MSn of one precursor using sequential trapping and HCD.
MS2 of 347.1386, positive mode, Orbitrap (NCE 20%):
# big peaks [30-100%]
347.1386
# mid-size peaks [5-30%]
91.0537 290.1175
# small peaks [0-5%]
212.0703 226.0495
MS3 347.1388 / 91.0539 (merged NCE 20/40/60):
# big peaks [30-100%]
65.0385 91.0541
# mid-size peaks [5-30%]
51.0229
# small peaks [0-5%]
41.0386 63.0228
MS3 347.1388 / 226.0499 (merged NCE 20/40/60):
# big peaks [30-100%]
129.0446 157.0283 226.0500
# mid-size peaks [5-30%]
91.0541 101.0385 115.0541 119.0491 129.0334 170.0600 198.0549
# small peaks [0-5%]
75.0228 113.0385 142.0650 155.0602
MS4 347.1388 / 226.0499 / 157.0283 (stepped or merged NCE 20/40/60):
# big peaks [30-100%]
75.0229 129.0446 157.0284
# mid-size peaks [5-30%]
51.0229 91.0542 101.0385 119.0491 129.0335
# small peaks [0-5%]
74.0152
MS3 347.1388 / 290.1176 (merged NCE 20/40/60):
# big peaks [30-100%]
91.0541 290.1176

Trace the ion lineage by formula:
C21H19N2O3+, minus C14H12N2O3 gives C7H7+
C21H19N2O3+, minus C8H11N gives C13H8NO3+
C21H19N2O3+, minus C2H3NO gives C19H16NO2+
adduct	[M+H]+
formula	C21H18N2O3
name	N-BENZYL-N,1-DIMETHYL-4-OXO-1H,4H-CHROMENO[4,3-B]PYRROLE-2-CARBOXAMIDE
smiles	c1cccc(CN(C)C(=O)c2cc3c(=O)oc4ccccc4c3n2C)c1
